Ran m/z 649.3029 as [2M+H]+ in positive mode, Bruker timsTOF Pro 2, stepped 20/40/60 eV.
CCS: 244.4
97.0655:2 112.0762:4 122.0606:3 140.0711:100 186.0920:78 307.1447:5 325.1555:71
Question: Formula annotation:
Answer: C19H20N2O3
Question: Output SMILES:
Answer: O=C(CCC1CCC(=O)N1)Nc1cccc(Oc2ccccc2)c1
